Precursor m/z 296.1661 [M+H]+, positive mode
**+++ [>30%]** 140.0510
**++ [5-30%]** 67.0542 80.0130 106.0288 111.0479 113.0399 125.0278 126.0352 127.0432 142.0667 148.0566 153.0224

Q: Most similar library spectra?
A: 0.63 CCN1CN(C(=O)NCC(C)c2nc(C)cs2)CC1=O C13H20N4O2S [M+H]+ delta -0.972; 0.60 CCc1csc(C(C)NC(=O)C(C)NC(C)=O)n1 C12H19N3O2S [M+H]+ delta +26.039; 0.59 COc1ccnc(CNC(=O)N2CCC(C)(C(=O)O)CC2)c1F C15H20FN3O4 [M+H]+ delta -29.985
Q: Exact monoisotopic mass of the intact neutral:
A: 295.1584
Q: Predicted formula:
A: C16H22FNO3
Q: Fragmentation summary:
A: 148.0566 C9H7FN+; 142.0667 C7H9FNO+; 140.0510 C7H7FNO+; 113.0399 C6H6FO+; 111.0479 C6H6FN+; 106.0288 C6H4NO+; 67.0542 C5H7+
Q: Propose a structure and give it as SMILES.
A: COc1ccc(N(C(=O)C2CCOCC2)C(C)C)cc1F
Q: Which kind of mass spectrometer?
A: Bruker timsTOF Pro 2
Q: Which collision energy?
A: 60 eV
Q: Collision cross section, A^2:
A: 167.2
